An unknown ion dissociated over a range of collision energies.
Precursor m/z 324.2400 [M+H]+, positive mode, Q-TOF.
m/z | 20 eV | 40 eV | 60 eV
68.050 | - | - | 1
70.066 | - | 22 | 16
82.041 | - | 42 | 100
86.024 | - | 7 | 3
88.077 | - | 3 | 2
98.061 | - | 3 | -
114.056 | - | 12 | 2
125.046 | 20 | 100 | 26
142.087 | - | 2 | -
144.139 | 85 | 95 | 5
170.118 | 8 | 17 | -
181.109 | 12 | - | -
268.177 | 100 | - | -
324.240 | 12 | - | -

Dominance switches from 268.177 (C12H22N5O2+) to 82.041 (C3H4N3+) across the collision energy range.
Formula	C16H29N5O2
Smiles	CC(C)COC1CCN(C(=O)NCc2ncnn2C(C)(C)C)C1
